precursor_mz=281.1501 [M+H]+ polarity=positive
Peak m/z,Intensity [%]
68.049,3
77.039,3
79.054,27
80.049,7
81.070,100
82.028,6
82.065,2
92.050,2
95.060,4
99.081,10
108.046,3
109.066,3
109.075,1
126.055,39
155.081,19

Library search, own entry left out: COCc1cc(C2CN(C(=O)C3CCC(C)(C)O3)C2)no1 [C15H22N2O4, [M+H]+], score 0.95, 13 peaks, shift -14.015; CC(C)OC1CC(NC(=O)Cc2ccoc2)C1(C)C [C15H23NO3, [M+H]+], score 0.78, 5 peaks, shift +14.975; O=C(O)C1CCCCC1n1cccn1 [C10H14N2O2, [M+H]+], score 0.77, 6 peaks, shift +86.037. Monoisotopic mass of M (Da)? 280.1423. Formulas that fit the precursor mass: C14H20N2O4 (+1.8 ppm), C12H17FN6O (-7.0 ppm), C14H23ClF2O (+8.1 ppm); 18 CHNOPSFCl formulas within 10 ppm. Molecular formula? C14H20N2O4. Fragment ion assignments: 155.081 C7H11N2O2+, 126.055 C6H8NO2+, 99.081 C6H11O+, 81.070 C6H9+, 79.054 C6H7+. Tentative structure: OCc1cc(C2CN(C(=O)C3CCC(C)(C)O3)C2)no1. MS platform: Bruker timsTOF Pro 2. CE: 40 eV. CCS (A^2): 168.2.
